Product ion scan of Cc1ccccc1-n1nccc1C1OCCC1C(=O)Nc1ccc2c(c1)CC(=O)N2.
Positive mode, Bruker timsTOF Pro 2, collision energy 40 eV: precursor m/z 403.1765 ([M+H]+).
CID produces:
- s > 30 %: 229.134 [C14H17N2O+] 147.056 [C8H7N2O+] 403.177 [C23H23N4O3+]
- m 5–30 %: 211.123 [C14H15N2+] 169.078 [C11H9N2+] 199.124 [C13H15N2+] 159.093 [C10H11N2+] 183.093 [C12H11N2+]
CCS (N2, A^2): 203.1
